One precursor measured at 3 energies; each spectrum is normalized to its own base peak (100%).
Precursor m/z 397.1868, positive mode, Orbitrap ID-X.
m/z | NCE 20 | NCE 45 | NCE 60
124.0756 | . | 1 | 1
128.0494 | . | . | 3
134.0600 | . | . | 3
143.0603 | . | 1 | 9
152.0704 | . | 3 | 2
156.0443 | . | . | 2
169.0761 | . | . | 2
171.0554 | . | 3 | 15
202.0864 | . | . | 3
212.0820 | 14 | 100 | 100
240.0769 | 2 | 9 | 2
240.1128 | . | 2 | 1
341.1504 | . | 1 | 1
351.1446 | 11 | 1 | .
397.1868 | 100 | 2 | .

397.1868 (C21H25N4O4+) rules the low-energy spectrum, and 212.0820 (C12H10N3O+) rules the high-energy one.
Question: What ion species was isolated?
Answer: [M+H]+
Question: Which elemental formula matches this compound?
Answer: C21H24N4O4
Question: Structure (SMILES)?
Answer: CCOC(=O)C1CCCN(C(=O)Cn2ccc3ccc(-c4nnc(C)o4)cc32)C1
Question: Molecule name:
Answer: ETHYL 1-{2-[6-(5-METHYL-1,3,4-OXADIAZOL-2-YL)-1H-INDOL-1-YL]ACETYL}PIPERIDINE-3-CARBOXYLATE
